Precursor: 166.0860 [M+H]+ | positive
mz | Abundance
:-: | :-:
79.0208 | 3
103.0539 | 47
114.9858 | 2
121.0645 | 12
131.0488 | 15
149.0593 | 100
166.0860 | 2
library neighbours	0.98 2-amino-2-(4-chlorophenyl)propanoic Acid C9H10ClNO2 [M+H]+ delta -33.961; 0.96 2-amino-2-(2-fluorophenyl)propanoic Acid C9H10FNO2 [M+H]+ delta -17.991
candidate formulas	C9H11NO2 (-1.5 ppm), C4H12ClN5 (+3.6 ppm)
formula	C9H11NO2
smiles	C(C)(N)(C(=O)O)c1ccccc1
instrument	Orbitrap ID-X
collision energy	NCE 15
